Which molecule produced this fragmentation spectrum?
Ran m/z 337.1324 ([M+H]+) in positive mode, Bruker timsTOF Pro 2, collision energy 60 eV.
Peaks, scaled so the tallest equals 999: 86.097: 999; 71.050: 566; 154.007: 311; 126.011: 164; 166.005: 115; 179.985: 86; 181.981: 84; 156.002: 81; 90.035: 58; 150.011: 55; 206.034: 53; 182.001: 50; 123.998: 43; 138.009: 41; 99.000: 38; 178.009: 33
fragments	154.007 C7H5ClNO+, 86.097 C5H12N+, 71.050 C4H7O+
formula	C17H21ClN2O3
smiles	O=C(Nc1cc(Cl)ccc1C(=O)N1CCCCC1)C1CCCO1
